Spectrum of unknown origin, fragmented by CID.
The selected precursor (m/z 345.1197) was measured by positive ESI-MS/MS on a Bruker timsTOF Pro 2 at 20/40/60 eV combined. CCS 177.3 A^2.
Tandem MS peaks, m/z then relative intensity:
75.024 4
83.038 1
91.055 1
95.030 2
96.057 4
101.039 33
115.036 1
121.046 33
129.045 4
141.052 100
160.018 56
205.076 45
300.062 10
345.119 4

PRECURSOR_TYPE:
[M+H]+
Formula:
C14H18F2N4O2S
Propose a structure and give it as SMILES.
CC(c1ccc(F)cc1F)n1cc(CCS(=O)(=O)N(C)C)nn1
